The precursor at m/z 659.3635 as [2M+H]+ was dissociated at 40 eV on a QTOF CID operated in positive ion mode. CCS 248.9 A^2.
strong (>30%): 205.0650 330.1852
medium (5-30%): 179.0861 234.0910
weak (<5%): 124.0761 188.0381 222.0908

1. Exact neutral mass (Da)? 329.1773
2. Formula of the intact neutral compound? C15H27N3O3S
3. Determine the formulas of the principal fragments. 234.0910 C8H16N3O3S+, 222.0908 C7H16N3O3S+
4. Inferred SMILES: NS(=O)(=O)CC1CCN(C(=O)NCC2(C3CC3)CCC2)CC1
